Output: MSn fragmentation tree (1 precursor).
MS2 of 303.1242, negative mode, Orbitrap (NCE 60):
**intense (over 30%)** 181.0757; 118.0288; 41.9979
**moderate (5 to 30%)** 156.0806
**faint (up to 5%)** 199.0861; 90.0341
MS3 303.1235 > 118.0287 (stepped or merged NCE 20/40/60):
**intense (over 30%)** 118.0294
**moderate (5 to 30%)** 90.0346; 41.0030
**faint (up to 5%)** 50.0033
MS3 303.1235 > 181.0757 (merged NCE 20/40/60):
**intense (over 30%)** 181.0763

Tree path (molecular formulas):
C18H15N4O- -(C6H6N2O)-> C12H9N2-
Q: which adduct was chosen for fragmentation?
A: [M-H]-
Q: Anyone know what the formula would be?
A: C18H16N4O
Q: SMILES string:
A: N(N=Cc1cccnc1)C(=O)c1cc2cc(C)ccc2nc1C
